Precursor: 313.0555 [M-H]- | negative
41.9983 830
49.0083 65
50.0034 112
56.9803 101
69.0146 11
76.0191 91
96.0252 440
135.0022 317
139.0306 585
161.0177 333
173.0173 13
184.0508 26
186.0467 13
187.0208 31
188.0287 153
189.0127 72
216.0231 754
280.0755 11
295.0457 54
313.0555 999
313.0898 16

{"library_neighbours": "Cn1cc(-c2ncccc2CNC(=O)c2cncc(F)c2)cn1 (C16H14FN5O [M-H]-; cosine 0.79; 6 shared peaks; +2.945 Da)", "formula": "C15H11FN4OS", "diagnostic_ions": "41.9983 = cyanate", "smiles": "O=C(NCc1nccnc1-c1ccsc1)c1cncc(F)c1", "instrument": "Orbitrap ID-X, MSn scans merged into one pseudo-MS2", "collision_energy": "merged NCE 20/30/40/60"}
